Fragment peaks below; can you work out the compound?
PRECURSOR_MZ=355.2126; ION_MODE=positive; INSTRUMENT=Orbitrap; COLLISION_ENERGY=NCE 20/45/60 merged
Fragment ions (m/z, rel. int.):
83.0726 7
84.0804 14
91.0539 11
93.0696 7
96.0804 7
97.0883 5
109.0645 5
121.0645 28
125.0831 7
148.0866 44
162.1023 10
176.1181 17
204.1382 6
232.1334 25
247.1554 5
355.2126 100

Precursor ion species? [M+H]+
Neutral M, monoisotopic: 354.2056
Write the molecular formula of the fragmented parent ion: C20H27N4O2+
Product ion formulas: 232.1334 C14H18NO2+; 148.0866 C8H10N3+; 121.0645 C8H9O+
Suggest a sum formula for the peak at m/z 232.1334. C14H18NO2+
To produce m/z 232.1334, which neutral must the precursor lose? C6H9N3
Diagnostic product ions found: 84.0804 = tetrahydropyridinium (piperidine type)
What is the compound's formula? C20H26N4O2
Calculate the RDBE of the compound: 10
Substructure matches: amide; benzene ring; piperidine; pyrimidine
Structure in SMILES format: Cc1cnc(N(C)C2CCCN(C(=O)COc3ccccc3C)C2)nc1
Library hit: 1-{3-[methyl(5-methylpyrimidin-2-yl)amino]piperidin-1-yl}-2-(2-methylphenoxy)ethan-1-one
